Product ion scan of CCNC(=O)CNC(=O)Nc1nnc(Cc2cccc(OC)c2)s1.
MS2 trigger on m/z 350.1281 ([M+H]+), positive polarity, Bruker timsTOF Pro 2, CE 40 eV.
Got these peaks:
    85.9699   4
    91.0549   3 (C7H7+)
    103.0874   40 (C4H11N2O+)
    121.0657   61 (C8H9O+)
    139.9924   30 (C4H2N3OS+)
    147.0688   11
    248.0493   100 (C11H10N3O2S+)
    250.0473   8
